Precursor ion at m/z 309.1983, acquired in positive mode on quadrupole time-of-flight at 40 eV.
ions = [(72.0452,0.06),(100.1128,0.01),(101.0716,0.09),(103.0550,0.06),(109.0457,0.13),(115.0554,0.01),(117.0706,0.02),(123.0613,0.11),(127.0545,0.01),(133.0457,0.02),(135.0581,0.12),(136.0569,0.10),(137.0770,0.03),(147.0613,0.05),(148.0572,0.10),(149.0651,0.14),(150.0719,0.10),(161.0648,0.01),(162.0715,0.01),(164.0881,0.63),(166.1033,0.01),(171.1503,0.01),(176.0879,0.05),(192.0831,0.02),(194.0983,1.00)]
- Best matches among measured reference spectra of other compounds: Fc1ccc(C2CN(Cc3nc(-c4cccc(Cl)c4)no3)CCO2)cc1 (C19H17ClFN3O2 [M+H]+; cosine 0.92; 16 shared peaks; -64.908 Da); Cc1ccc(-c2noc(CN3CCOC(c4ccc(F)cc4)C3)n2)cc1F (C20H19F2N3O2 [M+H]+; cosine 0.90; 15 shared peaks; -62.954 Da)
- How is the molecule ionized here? [M+H]+
- Which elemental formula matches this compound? C17H25FN2O2
- Precursor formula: C17H26FN2O2+
- Which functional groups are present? amide, tertiary amine, benzene ring, morpholine, aryl fluoride
- Annotated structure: CC(C)C(C)NC(=O)CN1CCOC(c2cccc(F)c2)C1
